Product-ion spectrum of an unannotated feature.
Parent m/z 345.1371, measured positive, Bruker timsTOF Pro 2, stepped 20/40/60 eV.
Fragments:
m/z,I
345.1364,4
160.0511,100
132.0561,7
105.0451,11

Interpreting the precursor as [M+H]+ gives M = 345.1371 - 1.0073, i.e. 344.1298 Da.
We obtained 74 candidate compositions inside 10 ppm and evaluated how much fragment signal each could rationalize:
C15H14F2N8 -3.3 ppm, 100%
C17H17FN4O3 +3.9 ppm, 100%
C14H22Cl2N6 +4.4 ppm, 100%
C10H20N10S2 -4.5 ppm, 100%
Fragments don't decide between C17H17FN4O3 and C15H14F2N8 here. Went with C17H17FN4O3 (+3.9 ppm, RDBE 11).
Interpreting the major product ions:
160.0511 C8H6N3O+, loss of C9H12FNO2
132.0561 C7H6N3+, loss of C10H12FNO3
Which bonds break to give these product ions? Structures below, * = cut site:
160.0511 *C(=O)c1c(C)nn2cccnc12
132.0561 *c1c(C)nn2cccnc12
Taken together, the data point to Cc1nn2cccnc2c1C(=O)NCC(O)COc1cccc(F)c1 (C17H17FN4O3).
